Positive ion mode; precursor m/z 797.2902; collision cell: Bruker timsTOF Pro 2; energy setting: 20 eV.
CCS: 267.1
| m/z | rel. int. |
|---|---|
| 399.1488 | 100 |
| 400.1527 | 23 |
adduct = [2M+H]+
formula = C20H22N4O3S
